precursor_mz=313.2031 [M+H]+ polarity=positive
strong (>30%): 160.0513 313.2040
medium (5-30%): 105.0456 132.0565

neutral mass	312.1950
candidate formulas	C18H24N4O (+2.6 ppm), C10H28N6O3S (+4.7 ppm), C12H26F2N4O3 (-4.7 ppm), C13H30FN2O3P (-6.4 ppm); 19 CHNOPSFCl formulas within 10 ppm
formula	C18H24N4O
groups	amide; pyrrolidine; pyrazole; pyrimidine
smiles	Cc1ccn2ncc(C(=O)N3CC4(C)CC3CC(C)(C)C4)c2n1
instrument	Bruker timsTOF Pro 2
collision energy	stepped 20/40/60 eV
ccs	174.4
